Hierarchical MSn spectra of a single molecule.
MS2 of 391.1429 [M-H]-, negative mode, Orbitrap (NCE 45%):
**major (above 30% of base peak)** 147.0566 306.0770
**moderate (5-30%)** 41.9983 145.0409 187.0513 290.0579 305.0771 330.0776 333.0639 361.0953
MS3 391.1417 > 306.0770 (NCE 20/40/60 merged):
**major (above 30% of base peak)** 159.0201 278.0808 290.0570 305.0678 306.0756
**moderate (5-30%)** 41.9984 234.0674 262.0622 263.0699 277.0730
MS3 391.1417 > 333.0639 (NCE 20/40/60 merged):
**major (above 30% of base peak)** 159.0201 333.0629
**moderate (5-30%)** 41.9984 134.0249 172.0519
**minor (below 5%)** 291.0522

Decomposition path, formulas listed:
C21H19N4O4- -(C4H10)-> C17H9N4O4-
1. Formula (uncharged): C21H20N4O4
2. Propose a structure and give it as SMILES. c1cc(NC(C)=O)c(C)c(-c2nc(-c3ccc4c(c3)oc(=O)n4C(C)C)no2)c1
3. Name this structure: N-(2-METHYL-3-{3-[2-OXO-3-(PROPAN-2-YL)-2,3-DIHYDRO-1,3-BENZOXAZOL-6-YL]-1,2,4-OXADIAZOL-5-YL}PHENYL)ACETAMIDE
